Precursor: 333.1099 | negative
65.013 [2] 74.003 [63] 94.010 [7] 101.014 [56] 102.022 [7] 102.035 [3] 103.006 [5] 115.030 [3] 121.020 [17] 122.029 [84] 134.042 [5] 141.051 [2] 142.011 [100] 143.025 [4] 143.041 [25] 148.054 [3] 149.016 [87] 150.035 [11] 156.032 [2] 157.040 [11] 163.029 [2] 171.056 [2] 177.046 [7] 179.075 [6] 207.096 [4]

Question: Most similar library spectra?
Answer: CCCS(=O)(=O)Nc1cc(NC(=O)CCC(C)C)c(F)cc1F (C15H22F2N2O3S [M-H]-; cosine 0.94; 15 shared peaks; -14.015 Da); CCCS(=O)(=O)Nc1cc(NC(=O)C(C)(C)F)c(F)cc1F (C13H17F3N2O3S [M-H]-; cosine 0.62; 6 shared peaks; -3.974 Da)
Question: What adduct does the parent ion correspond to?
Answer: [M-H]-
Question: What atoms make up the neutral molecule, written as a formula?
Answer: C14H20F2N2O3S
Question: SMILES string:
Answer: CCCCC(=O)Nc1cc(NS(=O)(=O)CCC)c(F)cc1F
Question: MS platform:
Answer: Bruker timsTOF Pro 2
Question: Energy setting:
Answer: 60 eV
Question: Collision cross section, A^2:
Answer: 174.7
